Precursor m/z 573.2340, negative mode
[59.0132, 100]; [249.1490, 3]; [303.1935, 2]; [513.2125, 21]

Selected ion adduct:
[M-H]-
What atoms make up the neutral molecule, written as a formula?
C30H38O11
Which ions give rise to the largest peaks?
513.2125 C28H33O9-; 59.0132 C2H3O2-
Diagnostic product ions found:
59.0132 = acetate or sugar cross-ring ion
State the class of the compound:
Lipids and lipid-like molecules / Prenol lipids
Annotated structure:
CC(=O)OC1CC(O)C23COC(O)C1(C)C2CC(O)C1(C)C2C(=O)CC(c4ccoc4)C2(C)C(OC(C)=O)C(=O)C13
Putative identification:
Isochuanliansu
Source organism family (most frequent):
Meliaceae
MS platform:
Orbitrap ID-X
CE:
stepped or merged NCE 20/30/60
